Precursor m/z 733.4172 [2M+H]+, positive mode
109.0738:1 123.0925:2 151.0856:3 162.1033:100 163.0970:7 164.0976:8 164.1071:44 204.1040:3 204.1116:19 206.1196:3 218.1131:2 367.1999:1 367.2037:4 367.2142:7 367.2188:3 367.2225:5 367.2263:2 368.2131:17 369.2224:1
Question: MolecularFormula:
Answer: C21H26N4O2
Question: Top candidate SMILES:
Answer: COc1ccc2c(c1)CCCN2C(=O)CCc1c(C)nn(CCC#N)c1C
Question: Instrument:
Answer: Bruker timsTOF Pro 2
Question: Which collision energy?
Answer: 60 eV
Question: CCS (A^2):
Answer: 268.7
